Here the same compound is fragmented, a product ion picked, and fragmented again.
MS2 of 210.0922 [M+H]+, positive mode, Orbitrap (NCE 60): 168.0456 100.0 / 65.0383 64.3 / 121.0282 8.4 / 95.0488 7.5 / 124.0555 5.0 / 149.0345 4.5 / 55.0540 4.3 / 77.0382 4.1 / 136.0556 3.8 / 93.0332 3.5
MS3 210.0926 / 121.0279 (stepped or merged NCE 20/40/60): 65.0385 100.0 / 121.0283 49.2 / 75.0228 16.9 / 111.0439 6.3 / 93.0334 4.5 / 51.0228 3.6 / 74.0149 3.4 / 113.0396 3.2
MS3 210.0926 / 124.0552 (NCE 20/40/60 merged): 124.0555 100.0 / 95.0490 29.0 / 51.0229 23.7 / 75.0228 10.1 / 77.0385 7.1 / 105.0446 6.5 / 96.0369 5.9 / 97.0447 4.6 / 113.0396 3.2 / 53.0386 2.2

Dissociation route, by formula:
C11H13FNO2+, minus C4H8FN gives C7H5O2+
C11H13FNO2+, minus C4H6O2 gives C7H7FN+
State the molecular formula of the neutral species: C11H12FNO2
Best-matching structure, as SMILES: O=C(O)c1ccc(N2CCCC2)c(F)c1
Putative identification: 3-fluoro-4-pyrrolidinobenzoic acid
